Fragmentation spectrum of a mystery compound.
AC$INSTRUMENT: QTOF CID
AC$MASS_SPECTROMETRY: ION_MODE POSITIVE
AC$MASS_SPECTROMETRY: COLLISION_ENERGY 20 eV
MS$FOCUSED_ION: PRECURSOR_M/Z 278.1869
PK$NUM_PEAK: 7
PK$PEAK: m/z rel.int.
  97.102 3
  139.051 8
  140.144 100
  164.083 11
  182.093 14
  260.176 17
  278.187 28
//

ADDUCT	[M+H]+
FORMULA	C15H23N3O2
SMILES	C1CCCC(CN(CCO)C(=O)c2ccc(C)nn2)C1
NAME	N-(cyclohexylmethyl)-N-(2-hydroxyethyl)-6-methylpyridazine-3-carboxamide
